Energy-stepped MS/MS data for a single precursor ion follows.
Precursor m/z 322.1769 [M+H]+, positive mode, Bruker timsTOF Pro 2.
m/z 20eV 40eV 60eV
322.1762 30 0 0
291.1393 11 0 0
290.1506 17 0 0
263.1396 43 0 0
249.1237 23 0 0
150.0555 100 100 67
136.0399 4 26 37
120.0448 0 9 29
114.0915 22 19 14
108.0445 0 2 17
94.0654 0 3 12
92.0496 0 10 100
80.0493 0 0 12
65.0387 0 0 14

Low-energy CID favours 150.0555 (C8H8NO2+), whereas high-energy CID favours 92.0496 (C6H6N+).
Q: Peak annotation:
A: 290.1506 C15H20N3O3+; 263.1396 C14H19N2O3+; 249.1237 C13H17N2O3+; 150.0555 C8H8NO2+; 136.0399 C7H6NO2+; 120.0448 C7H6NO+; 114.0915 C6H12NO+; 108.0445 C6H6NO+
Q: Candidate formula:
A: C16H23N3O4
Q: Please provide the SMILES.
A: CNC(=O)C1(COC)CCCN1C(=O)c1ccc(C)nc1OC
Q: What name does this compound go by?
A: 1-(2-methoxy-6-methylpyridine-3-carbonyl)-2-(methoxymethyl)-N-methylpyrrolidine-2-carboxamide
